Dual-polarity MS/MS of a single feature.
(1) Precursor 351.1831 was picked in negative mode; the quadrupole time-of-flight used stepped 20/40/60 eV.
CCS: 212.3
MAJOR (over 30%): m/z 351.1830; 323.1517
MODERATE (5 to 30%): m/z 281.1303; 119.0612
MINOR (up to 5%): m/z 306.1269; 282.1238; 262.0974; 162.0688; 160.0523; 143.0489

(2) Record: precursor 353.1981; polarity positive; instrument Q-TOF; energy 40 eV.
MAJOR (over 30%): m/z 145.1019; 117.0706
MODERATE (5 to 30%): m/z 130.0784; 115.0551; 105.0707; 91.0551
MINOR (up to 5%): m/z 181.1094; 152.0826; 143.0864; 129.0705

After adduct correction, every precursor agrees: 352.1904 from 351.1831 as [M-H]-, 352.1908 from 353.1981 as [M+H]+.
Formula	C20H24N4O2
Fragments	from the [M-H]- precursor, 323.1517 C18H19N4O2-; 282.1238 C16H16N3O2-; 160.0523 C8H6N3O-; 143.0489 C10H7O-; 119.0612 C7H7N2-
Smiles	Cc1ccccc1C1(C(=O)N2CCC(c3cc(O)nc(N)n3)C2)CCC1
